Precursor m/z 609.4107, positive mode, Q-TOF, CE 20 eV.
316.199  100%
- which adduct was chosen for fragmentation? [2M+Na]+
- Molecular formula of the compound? C16H27N3O2
- Key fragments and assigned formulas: 316.199 C16H27N3NaO2+
